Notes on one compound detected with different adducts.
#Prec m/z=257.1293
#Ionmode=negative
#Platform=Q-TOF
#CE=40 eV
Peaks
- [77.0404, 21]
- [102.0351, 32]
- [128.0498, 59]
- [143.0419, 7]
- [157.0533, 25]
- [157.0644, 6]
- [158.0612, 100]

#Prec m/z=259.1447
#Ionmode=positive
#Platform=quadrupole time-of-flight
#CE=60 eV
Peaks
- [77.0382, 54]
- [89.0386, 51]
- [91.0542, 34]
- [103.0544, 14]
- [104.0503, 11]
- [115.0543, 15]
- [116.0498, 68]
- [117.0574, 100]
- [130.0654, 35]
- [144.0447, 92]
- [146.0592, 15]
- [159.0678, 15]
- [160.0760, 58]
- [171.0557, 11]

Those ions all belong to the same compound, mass 258.1366 from 257.1293 as [M-H]-; 258.1374 from 259.1447 as [M+H]+.
Write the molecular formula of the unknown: C15H18N2O2. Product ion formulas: from the [M-H]- precursor, 158.0612 C10H8NO-, 157.0533 C10H7NO-, 128.0498 C9H6N-. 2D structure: c1ccc2c(c1)c(=O)cc(C(=O)NC(C)CC)n2C.
